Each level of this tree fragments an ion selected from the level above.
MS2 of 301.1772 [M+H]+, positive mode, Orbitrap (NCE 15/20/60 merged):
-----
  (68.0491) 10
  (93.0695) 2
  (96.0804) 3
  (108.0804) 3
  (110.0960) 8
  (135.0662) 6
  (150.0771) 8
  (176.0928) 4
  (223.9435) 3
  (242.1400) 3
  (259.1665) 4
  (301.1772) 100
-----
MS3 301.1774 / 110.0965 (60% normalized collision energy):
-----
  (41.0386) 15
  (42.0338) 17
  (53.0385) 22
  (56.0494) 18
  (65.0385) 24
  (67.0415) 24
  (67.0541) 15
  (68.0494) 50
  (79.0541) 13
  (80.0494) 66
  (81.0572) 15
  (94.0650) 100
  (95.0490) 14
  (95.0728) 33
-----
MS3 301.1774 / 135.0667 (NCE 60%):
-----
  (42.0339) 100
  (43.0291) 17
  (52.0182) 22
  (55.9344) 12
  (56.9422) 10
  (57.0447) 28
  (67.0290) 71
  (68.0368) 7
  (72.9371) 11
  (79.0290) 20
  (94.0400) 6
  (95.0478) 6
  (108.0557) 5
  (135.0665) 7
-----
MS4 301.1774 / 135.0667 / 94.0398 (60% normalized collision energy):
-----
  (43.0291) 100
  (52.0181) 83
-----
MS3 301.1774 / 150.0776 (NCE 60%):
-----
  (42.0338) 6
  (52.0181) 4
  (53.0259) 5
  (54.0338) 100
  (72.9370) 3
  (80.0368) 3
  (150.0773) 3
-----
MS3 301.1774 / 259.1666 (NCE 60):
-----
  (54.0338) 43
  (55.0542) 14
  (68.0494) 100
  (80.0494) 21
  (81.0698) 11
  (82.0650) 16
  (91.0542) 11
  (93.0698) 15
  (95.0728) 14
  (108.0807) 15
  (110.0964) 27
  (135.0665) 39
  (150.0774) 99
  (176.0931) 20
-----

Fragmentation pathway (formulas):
C15H21N6O+, minus C8H9N5O gives C7H12N+
C15H21N6O+, minus C9H14N2O gives C6H7N4+, minus C2H3N gives C4H4N3+
C15H21N6O+, minus C9H13NO gives C6H8N5+
C15H21N6O+, minus C2H2O gives C13H19N6+
formula: C15H20N6O
smiles: CC(=O)N1CC2CC(C)N(c3ccc4nnc(C)n4n3)C2C1
